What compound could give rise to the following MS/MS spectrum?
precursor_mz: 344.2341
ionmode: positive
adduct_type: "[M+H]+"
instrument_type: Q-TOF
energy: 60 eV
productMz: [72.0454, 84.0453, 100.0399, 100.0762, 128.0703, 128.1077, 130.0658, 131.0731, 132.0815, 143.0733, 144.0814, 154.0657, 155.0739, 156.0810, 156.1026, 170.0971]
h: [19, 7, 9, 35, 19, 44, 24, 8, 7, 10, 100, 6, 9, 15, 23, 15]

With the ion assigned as [M+H]+, the free molecule has mass 344.2341 - 1.0073 = 343.2268.
Formula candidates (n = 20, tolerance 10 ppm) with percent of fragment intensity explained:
C17H30FN3O3 -0.9 ppm, 44%
C20H29N3O2 +2.5 ppm, 100%
C13H26FN9O +7.0 ppm, 45%
C17H33N3O2S -7.4 ppm, 49%
C25H29N -9.3 ppm, 56%
Evidence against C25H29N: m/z 128.1077 is matched only by C7H14NO+ from C20H29N3O2.
Final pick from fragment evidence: C20H29N3O2, at +2.5 ppm, RDBE 8.
Top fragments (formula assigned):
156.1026 C8H14NO2+, loss of C12H16N2
144.0814 C10H10N+, loss of C10H20N2O2
130.0658 C9H8N+, loss of C11H22N2O2
128.1077 C7H14NO+, loss of C13H16N2O
100.0762 C5H10NO+, loss of C15H20N2O
Bond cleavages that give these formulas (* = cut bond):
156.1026 *C(=O)CCC(=O)N(CC)CC
128.1077 *CCC(=O)N(CC)CC
100.0762 *C(=O)N(CC)CC
Identified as 4-{1H,2H,3H,4H,5H,11H,11aH-[1,4]diazepino[1,2-a]indol-2-yl}-N,N-diethyl-4-oxobutanamide (C20H29N3O2); SMILES: CCN(CC)C(=O)CCC(=O)N1CCCN2c3ccccc3CC2C1
